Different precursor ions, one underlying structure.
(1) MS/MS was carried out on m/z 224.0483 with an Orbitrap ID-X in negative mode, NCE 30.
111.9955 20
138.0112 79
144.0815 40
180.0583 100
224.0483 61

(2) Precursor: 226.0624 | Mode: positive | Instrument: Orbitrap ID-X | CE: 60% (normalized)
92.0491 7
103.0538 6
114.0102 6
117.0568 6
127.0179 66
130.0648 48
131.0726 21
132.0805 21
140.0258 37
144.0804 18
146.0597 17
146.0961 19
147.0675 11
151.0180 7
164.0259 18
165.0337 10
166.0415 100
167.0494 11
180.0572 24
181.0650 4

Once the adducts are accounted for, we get 225.0556 from 224.0483 as [M-H]-, 225.0551 from 226.0624 as [M+H]+.
Which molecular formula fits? C11H12ClNO2
Peak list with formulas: from the [M+H]+ precursor, 180.0572 C10H11ClN+, 166.0415 C9H9ClN+, 140.0258 C7H7ClN+, 131.0726 C9H9N+, 130.0648 C9H8N+
Structure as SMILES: CC1(C)C(C(=O)O)C1c1ccncc1Cl
